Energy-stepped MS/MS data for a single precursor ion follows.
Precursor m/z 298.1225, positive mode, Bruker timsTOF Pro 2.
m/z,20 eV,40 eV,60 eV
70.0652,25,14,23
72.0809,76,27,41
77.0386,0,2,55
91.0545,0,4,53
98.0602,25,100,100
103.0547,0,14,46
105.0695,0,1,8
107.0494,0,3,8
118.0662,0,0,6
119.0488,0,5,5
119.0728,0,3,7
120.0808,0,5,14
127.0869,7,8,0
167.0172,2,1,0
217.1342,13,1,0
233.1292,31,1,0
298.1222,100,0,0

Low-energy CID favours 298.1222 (C13H20N3O3S+), whereas high-energy CID favours 98.0602 (C5H8NO+).
{"adduct": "[M+H]+", "formula": "C13H19N3O3S", "smiles": "c1cc(S(N)(=O)=O)ccc1CCNC(=O)N1CCCC1", "name": "N-[2-(4-sulfamoylphenyl)ethyl]pyrrolidine-1-carboxamide"}
